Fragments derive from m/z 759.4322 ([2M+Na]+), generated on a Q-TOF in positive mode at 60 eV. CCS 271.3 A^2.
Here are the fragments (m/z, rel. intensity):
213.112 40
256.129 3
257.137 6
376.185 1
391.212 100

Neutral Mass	368.2212
Precursor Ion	C42H56N8NaO4+
Fragments	257.137 C12H18N4NaO+
Formula	C21H28N4O2
Rdbe	10
Groups	amide; benzene ring; piperidine
Smiles	Cc1cc(C)c(OCC(=O)N2CCCC(c3n[nH]c(C4CC4)n3)C2)c(C)c1
